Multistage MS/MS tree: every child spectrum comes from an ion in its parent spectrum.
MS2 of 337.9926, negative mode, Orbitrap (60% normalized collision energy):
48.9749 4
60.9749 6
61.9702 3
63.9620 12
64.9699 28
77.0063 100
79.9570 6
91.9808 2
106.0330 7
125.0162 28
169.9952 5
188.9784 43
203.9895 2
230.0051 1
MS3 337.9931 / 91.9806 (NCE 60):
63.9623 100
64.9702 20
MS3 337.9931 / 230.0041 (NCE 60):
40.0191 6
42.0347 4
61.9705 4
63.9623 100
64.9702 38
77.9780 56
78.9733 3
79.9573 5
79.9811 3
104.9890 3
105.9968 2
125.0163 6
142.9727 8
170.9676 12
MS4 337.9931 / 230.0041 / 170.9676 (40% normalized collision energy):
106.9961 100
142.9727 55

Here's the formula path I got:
C11H13ClNO5S2-, minus C10H11ClO3S gives CH2NO2S-
C11H13ClNO5S2-, minus C2H4O3S gives C9H9ClNO2S-, minus C2H5NO gives C7H4ClOS-
Q: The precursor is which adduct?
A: [M-H]-
Q: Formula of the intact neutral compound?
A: C11H14ClNO5S2
Q: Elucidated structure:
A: Cc1c(C(=O)O)cc(Cl)cc1S(=O)(=O)NCC[S+](C)[O-]
Q: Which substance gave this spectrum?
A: 5-chloro-3-[(2-methanesulfinylethyl)sulfamoyl]-2-methylbenzoic acid
